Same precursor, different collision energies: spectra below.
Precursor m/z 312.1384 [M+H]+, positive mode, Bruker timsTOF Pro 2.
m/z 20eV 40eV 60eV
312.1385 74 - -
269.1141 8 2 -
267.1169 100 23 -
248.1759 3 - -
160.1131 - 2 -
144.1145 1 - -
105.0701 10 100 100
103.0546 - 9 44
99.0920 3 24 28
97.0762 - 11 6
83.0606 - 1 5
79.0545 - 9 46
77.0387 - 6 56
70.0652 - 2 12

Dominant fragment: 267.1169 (C13H19N2O2S+) at low energy, 105.0701 (C8H9+) at high energy.
{"formula": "C14H21N3O3S", "name": "2-[4-(2-phenylethanesulfonyl)piperazin-1-yl]acetamide", "smiles": "NC(=O)CN1CCN(S(=O)(=O)CCc2ccccc2)CC1"}
